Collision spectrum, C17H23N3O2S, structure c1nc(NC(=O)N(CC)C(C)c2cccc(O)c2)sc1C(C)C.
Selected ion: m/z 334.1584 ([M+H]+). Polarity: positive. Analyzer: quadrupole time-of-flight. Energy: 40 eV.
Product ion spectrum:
[169.0434, 14] "C7H9N2OS+"
[143.0643, 100] "C6H11N2S+"
[128.0408, 6] "C5H8N2S+"
[121.0651, 69] "C8H9O+"
[103.0547, 11] "C8H7+"
[101.0172, 6] "C3H5N2S+"
[93.0703, 10] "C7H9+"
[91.0547, 7] "C7H7+"
[77.0390, 8] "C6H5+"
CCS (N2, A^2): 180.0
